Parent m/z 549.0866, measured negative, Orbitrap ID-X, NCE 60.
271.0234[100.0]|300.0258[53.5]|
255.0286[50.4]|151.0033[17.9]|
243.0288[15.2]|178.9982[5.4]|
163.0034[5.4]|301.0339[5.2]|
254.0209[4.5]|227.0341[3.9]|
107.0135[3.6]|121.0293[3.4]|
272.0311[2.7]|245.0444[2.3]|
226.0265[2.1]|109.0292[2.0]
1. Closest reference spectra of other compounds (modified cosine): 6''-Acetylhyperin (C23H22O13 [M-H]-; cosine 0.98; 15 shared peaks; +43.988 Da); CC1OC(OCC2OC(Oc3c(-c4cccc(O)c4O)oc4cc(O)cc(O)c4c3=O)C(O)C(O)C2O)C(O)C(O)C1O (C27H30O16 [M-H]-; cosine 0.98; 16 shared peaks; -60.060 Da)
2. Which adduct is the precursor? [M-H]-
3. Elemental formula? C24H22O15
4. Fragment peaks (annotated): 300.0258 C15H8O7-; 271.0234 C14H7O6-; 255.0286 C14H7O5-; 163.0034 C8H3O4-; 151.0033 C7H3O4-
5. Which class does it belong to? Flavonoids / Flavonoid glycosides
6. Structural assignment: O=C(O)CC(=O)OCC1OC(Oc2c(-c3ccc(O)c(O)c3)oc3cc(O)cc(O)c3c2=O)C(O)C(O)C1O
7. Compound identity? Quercetin 3-O-malonylglucoside
8. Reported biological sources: Morus alba
